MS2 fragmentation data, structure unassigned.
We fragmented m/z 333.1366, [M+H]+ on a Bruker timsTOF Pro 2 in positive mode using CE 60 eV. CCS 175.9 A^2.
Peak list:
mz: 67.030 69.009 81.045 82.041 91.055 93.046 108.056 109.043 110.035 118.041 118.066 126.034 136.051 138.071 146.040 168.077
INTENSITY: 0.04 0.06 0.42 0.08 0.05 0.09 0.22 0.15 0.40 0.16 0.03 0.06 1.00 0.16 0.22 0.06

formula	C16H17FN4O3
smiles	COCCn1ccc(NC(=O)C(=O)N2CCc3cccc(F)c32)n1
